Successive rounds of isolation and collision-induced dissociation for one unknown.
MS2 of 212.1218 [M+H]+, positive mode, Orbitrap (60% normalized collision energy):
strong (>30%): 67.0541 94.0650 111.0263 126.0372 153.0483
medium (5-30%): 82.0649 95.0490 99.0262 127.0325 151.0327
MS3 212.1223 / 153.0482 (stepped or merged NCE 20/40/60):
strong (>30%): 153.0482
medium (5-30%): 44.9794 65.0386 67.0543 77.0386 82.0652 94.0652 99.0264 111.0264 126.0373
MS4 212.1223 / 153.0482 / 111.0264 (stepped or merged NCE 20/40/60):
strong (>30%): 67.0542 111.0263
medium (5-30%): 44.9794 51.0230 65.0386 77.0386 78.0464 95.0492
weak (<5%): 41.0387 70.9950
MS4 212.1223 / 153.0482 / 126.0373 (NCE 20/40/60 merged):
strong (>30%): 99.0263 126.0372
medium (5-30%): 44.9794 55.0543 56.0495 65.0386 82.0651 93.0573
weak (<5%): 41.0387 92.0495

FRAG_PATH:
C10H18N3S+, minus C3H9N gives C7H9N2S+, minus CH2N2 gives C6H7S+
C10H18N3S+, minus C3H9N gives C7H9N2S+, minus CHN gives C6H8NS+
1. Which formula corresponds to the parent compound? C10H17N3S
2. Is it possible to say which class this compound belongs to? Organic nitrogen compounds > Organonitrogen compounds > Amines
3. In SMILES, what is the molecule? CCCNC1CCc2nc(N)sc2C1
